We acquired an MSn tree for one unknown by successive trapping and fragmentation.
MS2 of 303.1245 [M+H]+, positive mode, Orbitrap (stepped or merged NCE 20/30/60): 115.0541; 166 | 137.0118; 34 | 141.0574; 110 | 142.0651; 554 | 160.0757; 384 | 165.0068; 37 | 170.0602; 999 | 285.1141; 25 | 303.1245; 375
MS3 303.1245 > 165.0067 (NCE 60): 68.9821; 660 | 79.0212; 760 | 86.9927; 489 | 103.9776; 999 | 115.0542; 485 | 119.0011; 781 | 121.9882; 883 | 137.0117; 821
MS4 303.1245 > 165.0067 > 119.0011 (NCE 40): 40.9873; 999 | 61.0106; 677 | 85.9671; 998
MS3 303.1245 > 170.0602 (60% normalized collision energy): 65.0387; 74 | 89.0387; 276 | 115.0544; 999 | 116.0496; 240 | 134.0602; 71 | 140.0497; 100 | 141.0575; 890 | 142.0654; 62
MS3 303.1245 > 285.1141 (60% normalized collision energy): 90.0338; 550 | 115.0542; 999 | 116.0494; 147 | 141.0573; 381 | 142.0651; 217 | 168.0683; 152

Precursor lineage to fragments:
C18H15N4O+ -(C7H7N3)-> C11H8NO+
C18H15N4O+ -(H2O)-> C18H13N4+
Question: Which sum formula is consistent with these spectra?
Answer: C18H14N4O
Question: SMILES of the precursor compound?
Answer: O=C(Nc1nc2ccccc2[nH]1)c1cccc(-n2cccc2)c1
Question: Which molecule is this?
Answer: MKI-1
